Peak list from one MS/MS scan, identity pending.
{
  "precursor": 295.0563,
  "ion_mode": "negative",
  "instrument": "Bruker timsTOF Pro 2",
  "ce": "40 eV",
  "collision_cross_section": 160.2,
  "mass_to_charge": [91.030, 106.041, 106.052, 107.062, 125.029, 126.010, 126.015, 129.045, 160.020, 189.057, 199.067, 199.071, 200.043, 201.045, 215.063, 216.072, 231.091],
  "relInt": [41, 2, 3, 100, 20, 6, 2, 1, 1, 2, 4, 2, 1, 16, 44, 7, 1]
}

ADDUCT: [M-H]-
FORMULA: C13H13FN2O3S
SMILES: COc1ccc(F)cc1S(=O)(=O)Nc1cccc(C)n1
